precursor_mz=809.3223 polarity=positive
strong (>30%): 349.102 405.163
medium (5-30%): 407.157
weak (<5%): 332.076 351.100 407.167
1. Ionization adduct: [2M+H]+
2. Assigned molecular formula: C21H25FN2O3S
3. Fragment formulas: 349.102 C17H18FN2O3S+
4. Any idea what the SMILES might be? CC(C)(C)NS(=O)(=O)c1ccccc1CNC(=O)C1CC1c1ccc(F)cc1
5. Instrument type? Bruker timsTOF Pro 2
6. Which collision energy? 20 eV
7. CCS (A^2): 282.8
